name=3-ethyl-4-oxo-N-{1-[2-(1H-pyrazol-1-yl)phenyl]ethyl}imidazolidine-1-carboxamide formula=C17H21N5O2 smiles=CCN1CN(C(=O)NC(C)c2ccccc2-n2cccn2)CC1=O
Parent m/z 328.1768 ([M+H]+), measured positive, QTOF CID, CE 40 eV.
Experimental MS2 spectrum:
93.045:33[C5H5N2+] 103.055:45[C8H7+] 130.065:27[C9H8N+] 144.081:90 154.066:21[C11H8N+] 156.069:147[C10H8N2+] 171.092:999[C11H11N2+]
CCS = 180.9
